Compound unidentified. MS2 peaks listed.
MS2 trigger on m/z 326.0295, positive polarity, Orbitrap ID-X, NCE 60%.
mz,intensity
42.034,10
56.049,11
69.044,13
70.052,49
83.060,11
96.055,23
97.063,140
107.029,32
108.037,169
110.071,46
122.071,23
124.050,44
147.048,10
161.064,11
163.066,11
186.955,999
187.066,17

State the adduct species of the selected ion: [M+H]+. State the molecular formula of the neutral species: C13H13BrFN3O. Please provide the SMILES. n1(C)cc(N(Cc2cc(F)ccc2Br)C(C)=O)cn1.
